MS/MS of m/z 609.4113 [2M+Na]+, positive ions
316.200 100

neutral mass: 293.2103
formula: C16H27N3O2
fragments: 316.200 C16H27N3NaO2+
rdbe: 5
instrument: Bruker timsTOF Pro 2
collision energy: 40 eV
ccs: 252.1
